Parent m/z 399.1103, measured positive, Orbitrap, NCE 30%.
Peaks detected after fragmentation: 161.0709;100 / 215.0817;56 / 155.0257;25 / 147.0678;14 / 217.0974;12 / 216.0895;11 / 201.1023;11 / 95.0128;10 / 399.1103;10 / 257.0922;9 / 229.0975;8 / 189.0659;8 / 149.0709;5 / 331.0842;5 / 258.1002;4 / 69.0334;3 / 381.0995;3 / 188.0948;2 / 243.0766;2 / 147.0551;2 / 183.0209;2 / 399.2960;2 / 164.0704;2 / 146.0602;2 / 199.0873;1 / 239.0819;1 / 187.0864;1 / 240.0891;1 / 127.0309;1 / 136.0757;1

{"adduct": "[M+H]+", "formula": "C21H19ClN2O4", "fragments": "215.0817 C12H11N2O2+, 161.0709 C9H9N2O+, 155.0257 C8H8ClO+", "groups": "amide; benzene ring; furan; aryl chloride", "name": "N-(3-{[(4-chloro-2-methylphenoxy)acetyl]amino}-4-methylphenyl)-2-furamide", "smiles": "c1(C(=O)Nc2ccc(C)c(NC(=O)COc3ccc(Cl)cc3C)c2)ccco1"}
